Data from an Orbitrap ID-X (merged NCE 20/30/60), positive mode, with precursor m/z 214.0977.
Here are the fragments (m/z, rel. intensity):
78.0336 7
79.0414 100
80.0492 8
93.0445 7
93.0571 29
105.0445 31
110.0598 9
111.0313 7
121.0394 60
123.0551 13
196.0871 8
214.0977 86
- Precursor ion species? [M+H]+
- Which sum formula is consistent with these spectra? C12H11N3O
- What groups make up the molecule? amide, aniline nitrogen, benzene ring, pyridine
- Best-matching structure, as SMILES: O=C(NNc1ccccc1)c1ccncc1
